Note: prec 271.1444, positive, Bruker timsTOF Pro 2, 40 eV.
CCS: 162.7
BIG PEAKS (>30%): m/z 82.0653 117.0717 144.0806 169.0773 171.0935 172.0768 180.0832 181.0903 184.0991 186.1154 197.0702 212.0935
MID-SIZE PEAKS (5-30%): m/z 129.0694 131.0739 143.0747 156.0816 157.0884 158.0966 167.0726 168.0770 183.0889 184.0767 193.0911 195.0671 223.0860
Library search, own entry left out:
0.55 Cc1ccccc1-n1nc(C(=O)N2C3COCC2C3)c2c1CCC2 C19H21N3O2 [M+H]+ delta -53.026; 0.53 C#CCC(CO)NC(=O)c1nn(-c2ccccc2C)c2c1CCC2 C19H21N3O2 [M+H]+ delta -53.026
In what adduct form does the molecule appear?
[M+H]+
What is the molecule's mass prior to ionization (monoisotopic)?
270.1368
Possible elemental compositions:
C16H18N2O2 (+1.1 ppm), C14H23O3P (-5.0 ppm), C9H23N2O5P (+9.9 ppm); 21 CHNOPSFCl formulas within 10 ppm
Which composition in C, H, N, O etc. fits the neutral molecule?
C16H18N2O2
Which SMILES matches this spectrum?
CCc1cccc2[nH]c(C(=O)NC34COCC3C4)cc12
Identify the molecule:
rac-4-ethyl-N-[(1R,5R)-3-oxabicyclo[3.1.0]hexan-1-yl]-1H-indole-2-carboxamide
